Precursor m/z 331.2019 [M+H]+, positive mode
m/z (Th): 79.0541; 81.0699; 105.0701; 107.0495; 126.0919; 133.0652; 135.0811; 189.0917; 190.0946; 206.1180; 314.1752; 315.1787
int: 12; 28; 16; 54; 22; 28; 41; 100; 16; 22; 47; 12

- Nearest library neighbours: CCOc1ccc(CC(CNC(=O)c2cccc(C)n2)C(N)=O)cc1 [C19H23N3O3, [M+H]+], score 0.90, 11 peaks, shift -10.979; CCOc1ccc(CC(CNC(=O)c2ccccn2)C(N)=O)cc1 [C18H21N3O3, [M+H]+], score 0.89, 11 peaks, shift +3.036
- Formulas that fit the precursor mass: C19H26N2O3 (+0.9 ppm), C17H31O4P (-4.2 ppm), C17H25F3N2O (+8.3 ppm); 25 CHNOPSFCl formulas within 10 ppm
- what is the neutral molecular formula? C19H26N2O3
- What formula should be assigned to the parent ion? C19H27N2O3+
- Do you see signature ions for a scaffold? 107.0495 = hydroxybenzyl
- SMILES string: CCOc1ccc(CC(CNC(=O)C2CC=CCC2)C(N)=O)cc1
- What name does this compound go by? 3-[(cyclohex-3-en-1-yl)formamido]-2-[(4-ethoxyphenyl)methyl]propanamide
- Which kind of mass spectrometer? Bruker timsTOF Pro 2
- CE: stepped 20/40/60 eV
- CCS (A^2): 184.4
